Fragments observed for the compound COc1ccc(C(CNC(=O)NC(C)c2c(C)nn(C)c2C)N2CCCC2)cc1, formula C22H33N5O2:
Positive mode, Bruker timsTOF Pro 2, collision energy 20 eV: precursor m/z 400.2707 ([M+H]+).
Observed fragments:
137.108:100[C8H13N2+] 193.098:98[C10H13N2O2+] 400.271:53[C22H34N5O2+] 329.197:18[C18H25N4O2+] 111.092:12[C6H11N2+] 150.092:10[C9H12NO+] 290.188:4[C16H24N3O2+] 219.113:4[C12H15N2O2+] 247.145:3[C14H19N2O2+] 221.165:2[C13H21N2O+]
Collision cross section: 200.1
